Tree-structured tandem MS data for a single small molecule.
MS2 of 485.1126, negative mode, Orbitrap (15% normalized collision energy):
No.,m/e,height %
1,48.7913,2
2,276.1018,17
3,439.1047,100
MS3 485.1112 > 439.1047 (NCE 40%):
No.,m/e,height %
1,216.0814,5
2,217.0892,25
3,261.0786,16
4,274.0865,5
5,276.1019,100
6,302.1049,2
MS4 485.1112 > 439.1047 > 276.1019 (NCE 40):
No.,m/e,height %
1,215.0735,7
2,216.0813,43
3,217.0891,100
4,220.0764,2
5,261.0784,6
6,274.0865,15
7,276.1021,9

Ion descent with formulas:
C24H22ClN2O7- -(CH2O2)-> C23H20ClN2O5-
Adduct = [M+HCOO]-
Formula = C23H21ClN2O5
Class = Alkaloids and derivatives > Harmala alkaloids
Smiles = COC(=O)c1ccc(C2c3[nH]c4ccccc4c3CC(C(=O)OC)N2C(=O)CCl)cc1
Name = RSL3
